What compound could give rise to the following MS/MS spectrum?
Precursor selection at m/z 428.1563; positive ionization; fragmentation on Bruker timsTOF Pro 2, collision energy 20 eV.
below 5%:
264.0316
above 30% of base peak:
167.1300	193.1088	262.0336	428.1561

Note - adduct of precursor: [M+H]+. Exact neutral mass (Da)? 427.1478. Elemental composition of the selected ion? C21H23FN5O2S+. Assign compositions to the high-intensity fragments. 262.0336 C13H9FNO2S+, 193.1088 C9H13N4O+. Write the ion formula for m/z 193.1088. C9H13N4O+. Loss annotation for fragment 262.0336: C8H14N4. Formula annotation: C21H22FN5O2S. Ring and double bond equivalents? 13. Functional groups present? amide; benzene ring; piperidine; thiophene; aryl fluoride. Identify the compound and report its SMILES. Cc1nc(C2CCCN(C(=O)c3sc(NC(=O)c4cccc(F)c4)cc3C)C2)n[nH]1.
